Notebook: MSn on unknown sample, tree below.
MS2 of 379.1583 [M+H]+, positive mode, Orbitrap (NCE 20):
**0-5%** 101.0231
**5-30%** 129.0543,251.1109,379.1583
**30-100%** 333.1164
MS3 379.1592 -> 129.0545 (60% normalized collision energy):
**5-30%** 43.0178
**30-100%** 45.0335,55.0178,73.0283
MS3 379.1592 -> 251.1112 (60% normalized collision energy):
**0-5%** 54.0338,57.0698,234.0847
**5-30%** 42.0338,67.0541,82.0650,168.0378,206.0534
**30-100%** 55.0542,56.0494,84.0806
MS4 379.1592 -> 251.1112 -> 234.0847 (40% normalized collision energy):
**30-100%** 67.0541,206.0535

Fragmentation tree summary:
C15H22F3N4O4+ -(C9H13F3N4O)-> C6H9O3+
C15H22F3N4O4+ -(C6H8O3)-> C9H14F3N4O+ -(H3N)-> C9H11F3N3O+
Formula	C15H21F3N4O4
Smiles	CCOC(=O)CCC(=O)N1CCC(n2nc(C(F)(F)F)n(C)c2=O)CC1
